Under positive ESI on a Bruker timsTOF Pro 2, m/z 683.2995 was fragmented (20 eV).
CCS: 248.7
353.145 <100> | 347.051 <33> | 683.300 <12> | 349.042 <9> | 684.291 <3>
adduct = [2M+Na]+
formula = C16H21F3N2O2
precursor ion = C32H42F6N4NaO4+
rdbe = 6
